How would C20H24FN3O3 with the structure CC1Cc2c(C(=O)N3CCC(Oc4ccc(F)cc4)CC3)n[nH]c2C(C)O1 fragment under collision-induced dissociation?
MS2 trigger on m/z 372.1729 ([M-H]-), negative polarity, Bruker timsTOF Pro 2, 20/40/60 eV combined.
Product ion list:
- + [<5%]: 91.0187 [C6H3O-]; 328.1461 [C18H19FN3O2-]
- ++ [5-30%]: 216.1138 [C12H14N3O-]
- +++ [>30%]: 111.0249 [C6H4FO-]; 260.1402 [C14H18N3O2-]; 372.1723 [C20H23FN3O3-]
